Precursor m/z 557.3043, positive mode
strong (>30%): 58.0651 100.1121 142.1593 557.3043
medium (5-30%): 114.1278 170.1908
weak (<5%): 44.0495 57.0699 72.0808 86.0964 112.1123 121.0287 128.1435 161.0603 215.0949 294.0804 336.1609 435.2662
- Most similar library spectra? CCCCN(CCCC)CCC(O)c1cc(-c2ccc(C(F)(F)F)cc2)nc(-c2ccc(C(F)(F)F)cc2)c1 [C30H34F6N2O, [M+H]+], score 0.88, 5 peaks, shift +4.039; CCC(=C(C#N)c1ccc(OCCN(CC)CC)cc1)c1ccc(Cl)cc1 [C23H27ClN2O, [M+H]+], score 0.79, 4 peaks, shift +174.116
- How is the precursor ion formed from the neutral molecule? [M+H]+
- Molecular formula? C31H44N2O5S
- Candidate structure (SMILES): CCCCc1oc2ccc(NS(C)(=O)=O)cc2c1C(=O)c1ccc(OCCCN(CCCC)CCCC)cc1
- Proper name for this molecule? Dronedarone
- Instrument: Orbitrap ID-X
- Collision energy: NCE 20/45/60 merged
